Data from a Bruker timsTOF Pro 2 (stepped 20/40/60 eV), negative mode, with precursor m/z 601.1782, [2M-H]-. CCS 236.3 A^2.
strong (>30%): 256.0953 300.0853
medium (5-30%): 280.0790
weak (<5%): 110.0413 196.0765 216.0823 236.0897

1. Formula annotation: C14H14F3NO3
2. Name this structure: 3-(4,4-difluorocyclohexaneamido)-4-fluorobenzoic acid
3. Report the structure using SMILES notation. O=C(O)c1ccc(F)c(NC(=O)C2CCC(F)(F)CC2)c1
